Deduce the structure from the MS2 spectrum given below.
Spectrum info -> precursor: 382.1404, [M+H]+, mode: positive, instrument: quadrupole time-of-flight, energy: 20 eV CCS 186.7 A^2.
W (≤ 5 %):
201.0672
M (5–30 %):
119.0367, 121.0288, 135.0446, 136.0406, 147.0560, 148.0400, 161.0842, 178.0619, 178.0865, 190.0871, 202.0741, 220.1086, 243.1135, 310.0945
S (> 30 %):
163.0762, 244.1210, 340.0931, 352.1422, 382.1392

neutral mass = 381.1325
precursor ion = C20H20N3O5+
fragments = 340.0931 C17H14N3O5+; 220.1086 C11H14N3O2+; 202.0741 C11H10N2O2+; 178.0619 C8H8N3O2+; 147.0560 C8H7N2O+; 136.0406 C7H6NO2+; 135.0446 C8H7O2+; 119.0367 C7H5NO+
neutral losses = C3H6 (propene) to 340.0931
formula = C20H19N3O5
rdbe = 13
groups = amide; benzene ring
smiles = CC(C)Oc1ccc(-c2nonc2NC(=O)C2COc3ccccc3O2)cc1
name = N-{4-[4-(propan-2-yloxy)phenyl]-1,2,5-oxadiazol-3-yl}-2,3-dihydro-1,4-benzodioxine-2-carboxamide
